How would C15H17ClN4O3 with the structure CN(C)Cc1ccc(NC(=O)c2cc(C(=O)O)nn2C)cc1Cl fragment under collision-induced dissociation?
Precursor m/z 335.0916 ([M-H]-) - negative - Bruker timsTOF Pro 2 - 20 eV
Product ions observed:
          peak_mz RelativeIntensity
===================================
         125.0345                 9
         247.0516                 3
         264.0911               100
         291.1018                58
         335.0915                99
